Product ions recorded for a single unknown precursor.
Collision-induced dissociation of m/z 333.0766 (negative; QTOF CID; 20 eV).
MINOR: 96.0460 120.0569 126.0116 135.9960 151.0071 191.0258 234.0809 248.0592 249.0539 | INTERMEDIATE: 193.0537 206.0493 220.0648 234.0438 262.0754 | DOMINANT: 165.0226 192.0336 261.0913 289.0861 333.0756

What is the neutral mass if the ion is [M-H]-? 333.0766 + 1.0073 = 334.0839 Da.
Mass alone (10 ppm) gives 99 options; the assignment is C15H15ClN4O3, error +1.8 ppm, RDBE 10.
The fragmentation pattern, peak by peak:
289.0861 C14H14ClN4O-, loss of carbon dioxide (CO2)
261.0913 C13H14ClN4-, loss of C2O3
234.0438 C11H9ClN3O-, loss of C4H5NO2
192.0336 C9H7ClN3-, loss of C6H7NO3
96.0460 C5H6NO-, loss of C10H8ClN3O2
Suggested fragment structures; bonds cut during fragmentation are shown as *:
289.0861 *CN(C(=O)c1nn(-c2cccc(Cl)c2)nc1C)C1CC1
192.0336 *c1nn(-c2cccc(Cl)c2)nc1C
The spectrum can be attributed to 2-{1-[2-(3-chlorophenyl)-5-methyl-2H-1,2,3-triazol-4-yl]-N-cyclopropylformamido}acetic acid, C15H15ClN4O3, Cc1nn(-c2cccc(Cl)c2)nc1C(=O)N(CC(=O)O)C1CC1.
